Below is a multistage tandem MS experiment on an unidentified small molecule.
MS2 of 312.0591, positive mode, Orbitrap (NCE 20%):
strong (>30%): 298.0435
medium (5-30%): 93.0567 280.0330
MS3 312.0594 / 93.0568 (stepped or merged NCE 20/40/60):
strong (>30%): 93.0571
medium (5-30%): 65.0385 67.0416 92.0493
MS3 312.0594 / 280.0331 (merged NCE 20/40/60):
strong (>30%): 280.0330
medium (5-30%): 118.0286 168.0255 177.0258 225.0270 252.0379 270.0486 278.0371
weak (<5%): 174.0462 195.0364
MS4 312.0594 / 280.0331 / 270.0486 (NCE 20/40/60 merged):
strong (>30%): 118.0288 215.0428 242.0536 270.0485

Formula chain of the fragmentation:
C13H9F3N3O3+, minus CH4O gives C12H5F3N3O2+
- Anyone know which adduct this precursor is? [M+H]+
- What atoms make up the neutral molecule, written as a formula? C13H8F3N3O3
- Deduced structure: c1(-c2cc(C(F)(F)F)n3ncc(C(=O)OC)c3n2)ccco1
